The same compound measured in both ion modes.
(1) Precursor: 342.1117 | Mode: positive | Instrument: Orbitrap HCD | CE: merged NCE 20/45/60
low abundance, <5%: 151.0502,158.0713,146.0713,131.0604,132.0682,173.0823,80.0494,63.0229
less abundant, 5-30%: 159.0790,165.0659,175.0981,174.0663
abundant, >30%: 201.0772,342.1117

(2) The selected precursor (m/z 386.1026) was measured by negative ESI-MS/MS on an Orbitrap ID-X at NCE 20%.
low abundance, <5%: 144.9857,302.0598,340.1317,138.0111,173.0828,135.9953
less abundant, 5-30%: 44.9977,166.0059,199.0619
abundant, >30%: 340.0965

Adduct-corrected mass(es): 341.1044 from 342.1117 as [M+H]+; 341.1044 from 386.1026 as [M+HCOO]-.
Q: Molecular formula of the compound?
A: C17H16ClN5O
Q: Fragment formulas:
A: from the [M+HCOO]- precursor, 340.0965 C17H15ClN5O-; 199.0619 C10H7N4O-; 166.0059 C8H5ClNO-
Q: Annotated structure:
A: O=C(NCc1cccc(Cl)c1)NCc1ccnc(-n2ccnc2)c1
